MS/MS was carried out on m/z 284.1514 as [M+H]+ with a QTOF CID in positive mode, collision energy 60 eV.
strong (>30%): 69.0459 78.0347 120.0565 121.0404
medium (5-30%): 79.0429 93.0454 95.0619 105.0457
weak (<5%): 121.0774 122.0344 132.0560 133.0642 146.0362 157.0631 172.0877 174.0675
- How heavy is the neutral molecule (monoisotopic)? 283.1433
- Composition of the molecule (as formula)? C15H17N5O
- What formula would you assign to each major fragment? 172.0877 C10H10N3+; 121.0774 C7H9N2+; 120.0565 C6H6N3+; 95.0619 C5H7N2+; 93.0454 C5H5N2+; 79.0429 C5H5N+; 78.0347 C5H4N+; 69.0459 C3H5N2+
- Enter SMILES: n1ccn(C(CC(C)C)c2nc(-c3ccncc3)no2)c1
